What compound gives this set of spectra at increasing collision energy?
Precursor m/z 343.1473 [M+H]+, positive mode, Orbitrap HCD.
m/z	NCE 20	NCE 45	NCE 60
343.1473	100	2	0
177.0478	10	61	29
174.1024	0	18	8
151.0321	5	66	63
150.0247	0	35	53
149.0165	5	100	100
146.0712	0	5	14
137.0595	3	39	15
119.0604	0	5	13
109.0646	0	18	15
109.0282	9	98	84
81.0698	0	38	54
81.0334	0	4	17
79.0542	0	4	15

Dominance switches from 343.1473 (C19H23N2O2S+) to 149.0165 (C7H5N2S+) across the collision energy range.
Major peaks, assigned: 177.0478 C9H9N2S+; 151.0321 C7H7N2S+; 150.0247 C7H6N2S+; 149.0165 C7H5N2S+; 137.0595 C8H9O2+; 119.0604 C7H7N2+; 109.0646 C7H9O+; 109.0282 C6H5O2+
Formula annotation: C19H22N2O2S
Proposed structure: CCC(C)Oc1ccc(OCCSc2nc3ccccc3[nH]2)cc1
